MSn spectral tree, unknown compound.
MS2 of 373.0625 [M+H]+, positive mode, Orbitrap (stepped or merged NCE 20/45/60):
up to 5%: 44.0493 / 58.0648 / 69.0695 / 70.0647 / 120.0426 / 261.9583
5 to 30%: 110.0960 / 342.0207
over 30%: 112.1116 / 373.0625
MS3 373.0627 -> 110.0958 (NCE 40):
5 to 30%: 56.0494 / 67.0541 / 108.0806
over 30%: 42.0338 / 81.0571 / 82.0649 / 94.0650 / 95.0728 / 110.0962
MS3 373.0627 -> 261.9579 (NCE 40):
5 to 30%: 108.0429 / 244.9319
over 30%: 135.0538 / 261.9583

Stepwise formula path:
C12H18IN6+ -(C5H6IN5)-> C7H12N+
C12H18IN6+ -(C7H13N)-> C5H5IN5+
{"formula": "C12H17IN6", "smiles": "C1CC(Cn2nc(I)c3c(N)ncnc32)CCN1C"}
